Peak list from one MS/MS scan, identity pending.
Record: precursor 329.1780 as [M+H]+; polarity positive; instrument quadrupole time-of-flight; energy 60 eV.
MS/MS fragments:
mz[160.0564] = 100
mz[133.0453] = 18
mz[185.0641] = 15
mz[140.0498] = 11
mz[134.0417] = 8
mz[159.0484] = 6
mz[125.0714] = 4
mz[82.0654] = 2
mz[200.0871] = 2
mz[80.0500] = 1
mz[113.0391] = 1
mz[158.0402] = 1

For [M+H]+ the neutral molecule weighs 329.1780 - 1.0073 = 328.1707.
Accurate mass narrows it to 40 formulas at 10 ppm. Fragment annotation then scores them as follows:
C15H22F2N4O2 -1.1 ppm, 33%
C18H21FN4O +2.4 ppm, 94%
C8H22F2N10S -3.2 ppm, 79%
C8H19F3N10O +3.6 ppm, 88%
C11H18F2N10 +7.1 ppm, 87%
best_formula=C18H21FN4O ppm_error=+2.4 rdbe=10
Top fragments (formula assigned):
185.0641 C12H8FN+, loss of C6H14N3O
160.0564 C10H7FN+, loss of C8H15N3O
159.0484 C10H6FN+, loss of C8H16N3O
140.0498 C10H6N+, loss of C8H16FN3O
125.0714 C6H9N2O+, loss of C12H13FN2
Suggested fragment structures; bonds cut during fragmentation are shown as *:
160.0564 *Cc1cc(F)cc2cccnc12
159.0484 *Cc1cc(F)cc2cccnc12
140.0498 *Cc1cc(*)cc2cccnc12
The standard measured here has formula C18H21FN4O and structure c1c(F)cc2cccnc2c1CN1CCC(N2CCNC2=O)CC1.
